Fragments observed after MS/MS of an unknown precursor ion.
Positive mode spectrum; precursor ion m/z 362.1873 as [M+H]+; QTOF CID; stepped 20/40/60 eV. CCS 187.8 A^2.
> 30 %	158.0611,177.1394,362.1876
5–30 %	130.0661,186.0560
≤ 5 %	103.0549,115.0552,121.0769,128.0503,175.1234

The [M+H]+ assignment implies a neutral mass of 362.1873 - 1.0073 = 361.1800 Da.
Formula: C22H23N3O2, +2.8 ppm, RDBE 13 (one of 57 candidates at 10 ppm).
Formulas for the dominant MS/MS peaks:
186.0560 C11H8NO2+, loss of C11H16N2
177.1394 C11H17N2+, loss of C11H7NO2
175.1234 C11H15N2+, loss of C11H9NO2
158.0611 C10H8NO+, loss of C12H16N2O
130.0661 C9H8N+, loss of C13H16N2O2
For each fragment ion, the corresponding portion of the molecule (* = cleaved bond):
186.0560 *C(=O)Cc1cc2ccccc2[nH]c1=O
177.1394 *Nc1ccccc1N1CCCCC1
175.1234 *Nc1ccccc1N1CCCCC1
158.0611 *Cc1cc2ccccc2[nH]c1=O
The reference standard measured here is 2-(2-oxo-1,2-dihydroquinolin-3-yl)-N-[2-(piperidin-1-yl)phenyl]acetamide, C22H23N3O2, O=C(Cc1cc2ccccc2[nH]c1=O)Nc1ccccc1N1CCCCC1.
